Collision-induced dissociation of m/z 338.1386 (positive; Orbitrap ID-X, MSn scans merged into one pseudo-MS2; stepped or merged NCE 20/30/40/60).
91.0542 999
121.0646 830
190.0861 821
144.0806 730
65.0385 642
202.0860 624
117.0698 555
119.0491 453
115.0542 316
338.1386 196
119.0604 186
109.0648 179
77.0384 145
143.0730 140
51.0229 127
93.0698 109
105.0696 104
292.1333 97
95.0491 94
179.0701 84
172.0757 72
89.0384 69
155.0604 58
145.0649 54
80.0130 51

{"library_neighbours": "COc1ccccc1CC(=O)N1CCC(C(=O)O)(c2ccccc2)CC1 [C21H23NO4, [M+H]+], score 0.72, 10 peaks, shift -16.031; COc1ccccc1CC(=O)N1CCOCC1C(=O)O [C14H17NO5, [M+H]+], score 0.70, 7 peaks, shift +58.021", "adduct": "[M+H]+", "formula": "C20H19NO4", "fragments": "190.0861 C11H12NO2+, 121.0646 C8H9O+, 91.0542 C7H7+", "smiles": "Cc1ccc(-c2cc(COC(=O)COc3ccccc3C)no2)cc1"}
